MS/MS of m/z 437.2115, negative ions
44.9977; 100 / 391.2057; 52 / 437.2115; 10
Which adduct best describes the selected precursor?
[M+HCOO]-
Neutral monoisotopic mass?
392.2134
Write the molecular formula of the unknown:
C21H32N2O3S
Precursor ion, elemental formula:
C22H33N2O5S-
Assign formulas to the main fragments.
391.2057 C21H31N2O3S-
Name:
N-[1-(4-tert-butylphenyl)cyclopentyl]-2-(1,1-dioxo-1lambda6-thiomorpholin-4-yl)acetamide
Any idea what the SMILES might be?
CC(C)(C)c1ccc(C2(NC(=O)CN3CCS(=O)(=O)CC3)CCCC2)cc1
Which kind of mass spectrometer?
Orbitrap ID-X
Energy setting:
15% (normalized)
